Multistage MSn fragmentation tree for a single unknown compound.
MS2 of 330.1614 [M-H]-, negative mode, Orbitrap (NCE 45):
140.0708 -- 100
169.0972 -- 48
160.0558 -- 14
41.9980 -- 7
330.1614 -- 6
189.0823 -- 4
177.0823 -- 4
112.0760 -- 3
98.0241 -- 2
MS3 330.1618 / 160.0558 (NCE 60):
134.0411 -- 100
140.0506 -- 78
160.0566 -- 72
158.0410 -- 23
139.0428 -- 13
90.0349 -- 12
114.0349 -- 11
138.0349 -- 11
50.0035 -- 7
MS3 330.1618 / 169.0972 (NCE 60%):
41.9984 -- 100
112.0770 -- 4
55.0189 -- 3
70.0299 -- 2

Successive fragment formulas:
C18H21FN3O2-, minus C8H14N2O2 gives C10H7FN-
C18H21FN3O2-, minus C10H8FN gives C8H13N2O2-
Formula	C18H22FN3O2
Smiles	CC(C)NC(=O)C1CC(=O)N(CCc2c[nH]c3ccc(F)cc23)C1
